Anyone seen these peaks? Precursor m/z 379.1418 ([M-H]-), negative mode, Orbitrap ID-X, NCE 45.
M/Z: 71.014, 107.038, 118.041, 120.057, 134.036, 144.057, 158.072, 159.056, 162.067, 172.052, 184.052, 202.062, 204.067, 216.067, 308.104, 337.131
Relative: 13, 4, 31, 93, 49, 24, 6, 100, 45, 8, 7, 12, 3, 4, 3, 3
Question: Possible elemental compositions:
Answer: C13H25F4N2O4P (+0.7 ppm), C16H29Cl2F3O2 (-1.6 ppm), C20H20N4O4 (+1.6 ppm), C20H28O3S2 (+2.9 ppm), C16H24F3N2O3P (+3.7 ppm); 53 CHNOPSFCl formulas within 5 ppm
Question: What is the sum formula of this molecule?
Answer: C20H20N4O4
Question: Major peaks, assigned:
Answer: 162.067 C8H8N3O-, 159.056 C9H7N2O-, 134.036 C6H4N3O-, 120.057 C6H6N3-, 118.041 C6H4N3-
Question: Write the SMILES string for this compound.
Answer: COc1ccccc1N1CC(C(=O)N2CCC(=O)Nc3ccncc32)CC1=O
